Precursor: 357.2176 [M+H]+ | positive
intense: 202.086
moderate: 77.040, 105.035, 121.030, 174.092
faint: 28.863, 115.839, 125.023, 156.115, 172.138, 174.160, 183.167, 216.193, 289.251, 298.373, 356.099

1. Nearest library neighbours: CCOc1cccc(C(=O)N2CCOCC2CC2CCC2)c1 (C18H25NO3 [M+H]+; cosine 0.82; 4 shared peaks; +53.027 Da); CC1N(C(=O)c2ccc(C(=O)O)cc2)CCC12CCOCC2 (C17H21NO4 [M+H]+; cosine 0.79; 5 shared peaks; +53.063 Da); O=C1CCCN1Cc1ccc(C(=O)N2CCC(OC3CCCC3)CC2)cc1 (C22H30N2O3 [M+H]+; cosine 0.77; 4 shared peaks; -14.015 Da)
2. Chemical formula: C21H28N2O3
3. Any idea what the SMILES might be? C1N(C(=O)C2CCCN2C(=O)c2ccccc2)CCOC12CCCCC2
4. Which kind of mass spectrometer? Bruker timsTOF Pro 2
5. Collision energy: 20/40/60 eV combined
6. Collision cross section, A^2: 200.4
